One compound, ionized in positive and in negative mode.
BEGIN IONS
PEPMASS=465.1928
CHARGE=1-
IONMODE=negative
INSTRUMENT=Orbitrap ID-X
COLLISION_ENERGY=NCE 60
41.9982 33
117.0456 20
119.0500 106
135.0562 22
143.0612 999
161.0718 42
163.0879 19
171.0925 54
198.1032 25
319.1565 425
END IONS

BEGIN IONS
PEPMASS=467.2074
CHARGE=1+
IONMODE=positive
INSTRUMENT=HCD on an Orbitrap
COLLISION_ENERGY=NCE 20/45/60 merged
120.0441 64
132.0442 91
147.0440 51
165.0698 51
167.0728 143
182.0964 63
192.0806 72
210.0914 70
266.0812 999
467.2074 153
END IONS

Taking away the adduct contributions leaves 466.2001 from 465.1928 as [M-H]-, 466.2001 from 467.2074 as [M+H]+.
So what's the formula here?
C28H26N4O3
Top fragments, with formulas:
from the [M-H]- precursor, 319.1565 C19H19N4O-, 171.0925 C11H11N2-, 161.0718 C9H9N2O-, 143.0612 C9H7N2-, 119.0500 C8H7O-
Elucidated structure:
c1(NC(=O)C2Cc3ccccc3O2)cccc(C(=O)N2CCC(c3c[nH]c4ncccc34)CC2)c1
